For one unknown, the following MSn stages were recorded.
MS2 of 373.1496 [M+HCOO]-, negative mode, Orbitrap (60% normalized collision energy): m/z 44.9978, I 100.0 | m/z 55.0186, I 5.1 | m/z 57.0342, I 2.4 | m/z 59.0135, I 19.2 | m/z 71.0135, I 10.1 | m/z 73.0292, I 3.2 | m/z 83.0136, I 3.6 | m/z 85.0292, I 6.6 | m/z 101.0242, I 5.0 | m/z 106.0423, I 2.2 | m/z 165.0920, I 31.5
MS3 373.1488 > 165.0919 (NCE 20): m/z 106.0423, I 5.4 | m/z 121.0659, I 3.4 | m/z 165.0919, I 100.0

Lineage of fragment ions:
C17H25O9- -(C7H12O7)-> C10H13O2-
Best-fit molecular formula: C16H24O7. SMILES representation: C(Cc1ccc(OC2OC(CO)C(O)C(O)C2O)cc1)C(C)O.
